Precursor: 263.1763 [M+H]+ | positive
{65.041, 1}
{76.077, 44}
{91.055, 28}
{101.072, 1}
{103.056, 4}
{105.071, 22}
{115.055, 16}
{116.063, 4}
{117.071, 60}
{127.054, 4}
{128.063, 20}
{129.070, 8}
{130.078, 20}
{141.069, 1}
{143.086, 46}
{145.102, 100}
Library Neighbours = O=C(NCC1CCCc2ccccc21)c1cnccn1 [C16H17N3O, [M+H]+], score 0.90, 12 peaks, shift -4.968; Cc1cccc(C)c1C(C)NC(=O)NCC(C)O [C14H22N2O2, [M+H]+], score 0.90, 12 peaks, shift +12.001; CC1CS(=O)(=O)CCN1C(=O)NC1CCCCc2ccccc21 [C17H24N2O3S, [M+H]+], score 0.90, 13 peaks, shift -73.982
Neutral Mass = 262.1681
Candidate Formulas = C8H22N8S (+0.8 ppm), C12H23FN2O3 (-0.9 ppm), C15H22N2O2 (+3.4 ppm), C10H23ClN6 (+6.7 ppm), C8H19FN8O (+9.3 ppm); 8 CHNOPSFCl formulas within 10 ppm
Formula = C15H22N2O2
Precursor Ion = C15H23N2O2+
Fragments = 145.102 C11H13+; 143.086 C11H11+; 117.071 C9H9+
Smiles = CC1(CNC(=O)NCCCO)Cc2ccccc2C1
Instrument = Bruker timsTOF Pro 2
Collision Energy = 40 eV
Ccs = 161.2
